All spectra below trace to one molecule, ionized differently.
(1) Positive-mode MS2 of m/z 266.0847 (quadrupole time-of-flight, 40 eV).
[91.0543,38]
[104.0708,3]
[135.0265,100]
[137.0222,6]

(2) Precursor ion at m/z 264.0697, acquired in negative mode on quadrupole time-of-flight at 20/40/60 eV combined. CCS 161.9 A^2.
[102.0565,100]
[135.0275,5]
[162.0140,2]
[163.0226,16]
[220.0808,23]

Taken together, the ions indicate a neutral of 265.0774 from 266.0847 as [M+H]+, 265.0770 from 264.0697 as [M-H]-.
1. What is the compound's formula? C13H15NO3S
2. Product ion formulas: from the [M-H]- precursor, 220.0808 C12H14NOS-, 163.0226 C9H7OS-, 135.0275 C8H7S-, 102.0565 C4H8NO2-
3. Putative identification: 2-[1-(2,3-dihydro-1-benzothiophen-3-yl)-N-ethylformamido]acetic acid
4. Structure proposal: CCN(CC(=O)O)C(=O)C1CSc2ccccc21
